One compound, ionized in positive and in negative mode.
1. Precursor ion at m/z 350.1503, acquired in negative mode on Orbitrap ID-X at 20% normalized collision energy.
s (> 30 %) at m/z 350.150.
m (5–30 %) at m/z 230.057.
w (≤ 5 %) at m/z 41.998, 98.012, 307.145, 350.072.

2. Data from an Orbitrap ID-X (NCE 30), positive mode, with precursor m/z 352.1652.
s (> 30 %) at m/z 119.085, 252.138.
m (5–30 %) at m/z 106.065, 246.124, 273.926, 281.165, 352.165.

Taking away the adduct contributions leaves 351.1576 from 350.1503 as [M-H]-; 351.1579 from 352.1652 as [M+H]+.
formula	C20H21N3O3
fragments	from the [M-H]- precursor, 307.145 C19H19N2O2-, 230.057 C11H8N3O3-, 41.998 CNO-
smiles	CC(C)(C(=O)Nc1ccc(CC2NC(=O)NC2=O)cc1)c1ccccc1
